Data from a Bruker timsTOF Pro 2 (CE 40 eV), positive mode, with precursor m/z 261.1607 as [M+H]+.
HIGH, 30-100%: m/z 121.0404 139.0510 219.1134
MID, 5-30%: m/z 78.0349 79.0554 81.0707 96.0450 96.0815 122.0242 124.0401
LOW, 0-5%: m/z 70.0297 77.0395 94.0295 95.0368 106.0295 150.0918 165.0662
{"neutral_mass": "260.1525", "precursor_ion": "C15H21N2O2+", "fragments": "219.1134 C12H15N2O2+; 139.0510 C6H7N2O2+; 124.0401 C6H6NO2+; 122.0242 C6H4NO2+; 121.0404 C6H5N2O+; 96.0815 C6H10N+; 81.0707 C6H9+; 78.0349 C5H4N+", "neutral_losses": "C3H6 (propene) to 219.1134", "formula": "C15H20N2O2", "rdbe": "7", "groups": "amide, pyridine", "smiles": "c1nc(OC(C)C)ccc1C(=O)NC1CC=CCC1"}
